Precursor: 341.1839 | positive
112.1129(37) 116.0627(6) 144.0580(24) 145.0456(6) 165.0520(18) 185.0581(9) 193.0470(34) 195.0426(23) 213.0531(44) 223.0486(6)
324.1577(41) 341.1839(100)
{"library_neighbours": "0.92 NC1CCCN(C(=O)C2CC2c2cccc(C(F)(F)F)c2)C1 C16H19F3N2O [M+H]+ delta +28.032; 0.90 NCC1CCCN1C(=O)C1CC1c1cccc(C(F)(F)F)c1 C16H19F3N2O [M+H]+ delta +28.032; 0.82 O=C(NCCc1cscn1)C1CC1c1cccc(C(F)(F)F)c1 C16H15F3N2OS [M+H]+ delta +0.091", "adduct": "[M+H]+", "formula": "C18H23F3N2O", "smiles": "FC(F)(F)c1cccc(C2CC2C(=O)N2CCCC(C(C)N)C2)c1", "instrument": "Bruker timsTOF Pro 2", "collision_energy": "20/40/60 eV combined", "ccs": "184.4"}
